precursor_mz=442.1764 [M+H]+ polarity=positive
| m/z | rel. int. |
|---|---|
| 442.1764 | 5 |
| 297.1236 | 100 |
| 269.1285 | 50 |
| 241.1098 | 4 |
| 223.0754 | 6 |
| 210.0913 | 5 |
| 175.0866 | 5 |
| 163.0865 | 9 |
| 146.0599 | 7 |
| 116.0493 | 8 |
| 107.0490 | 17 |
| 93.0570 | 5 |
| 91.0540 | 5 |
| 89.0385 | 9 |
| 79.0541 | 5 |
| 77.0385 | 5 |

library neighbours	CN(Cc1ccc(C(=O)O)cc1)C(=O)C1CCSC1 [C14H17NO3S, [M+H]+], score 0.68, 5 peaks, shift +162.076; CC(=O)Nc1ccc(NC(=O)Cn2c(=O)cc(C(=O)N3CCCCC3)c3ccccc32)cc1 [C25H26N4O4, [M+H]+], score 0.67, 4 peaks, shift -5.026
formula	C26H23N3O4
diagnostic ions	91.0540 = benzyl/tropylium; 77.0385 = phenyl
groups	amide; methoxy; benzene ring; pyridine
name	N'-{4-methoxy-3-[(8-quinolinyloxy)methyl]benzylidene}-2-phenoxyacetohydrazide
smiles	COc1ccc(C=NNC(=O)COc2ccccc2)cc1COc1cccc2cccnc12
instrument	Orbitrap ID-X, MSn scans merged into one pseudo-MS2
collision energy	stepped or merged NCE 20/30/40/60
